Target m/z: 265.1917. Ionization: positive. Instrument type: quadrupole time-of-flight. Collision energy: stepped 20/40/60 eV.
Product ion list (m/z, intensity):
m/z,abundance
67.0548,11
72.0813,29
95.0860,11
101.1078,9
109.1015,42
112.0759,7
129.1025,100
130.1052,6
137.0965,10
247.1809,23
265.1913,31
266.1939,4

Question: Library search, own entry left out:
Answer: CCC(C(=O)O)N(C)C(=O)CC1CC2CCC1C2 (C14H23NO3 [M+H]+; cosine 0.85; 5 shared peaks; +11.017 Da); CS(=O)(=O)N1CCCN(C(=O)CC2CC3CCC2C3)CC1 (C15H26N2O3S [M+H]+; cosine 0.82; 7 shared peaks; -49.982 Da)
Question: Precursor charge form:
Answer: [M+H]+
Question: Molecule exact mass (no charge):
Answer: 264.1838
Question: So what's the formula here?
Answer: C15H24N2O2
Question: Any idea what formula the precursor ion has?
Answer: C15H25N2O2+
Question: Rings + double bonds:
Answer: 5
Question: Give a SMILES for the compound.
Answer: CC1(C)CNC(=O)C1NC(=O)CC1CC2CCC1C2
